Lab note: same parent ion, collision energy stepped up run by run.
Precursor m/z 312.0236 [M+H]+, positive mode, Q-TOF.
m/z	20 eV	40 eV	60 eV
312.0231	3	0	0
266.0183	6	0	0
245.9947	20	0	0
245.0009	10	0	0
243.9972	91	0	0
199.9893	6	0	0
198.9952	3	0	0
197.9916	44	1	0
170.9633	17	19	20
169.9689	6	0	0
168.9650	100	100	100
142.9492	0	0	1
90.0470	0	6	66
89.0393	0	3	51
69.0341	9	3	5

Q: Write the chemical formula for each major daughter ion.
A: 243.9972 C9H11BrNO2+, 197.9916 C8H9BrN+, 168.9650 C7H6Br+, 90.0470 C7H6+, 89.0393 C7H5+
Q: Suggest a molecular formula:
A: C13H14BrNO3
Q: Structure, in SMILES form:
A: O=C(O)CN(Cc1cccc(Br)c1)C(=O)C1CC1
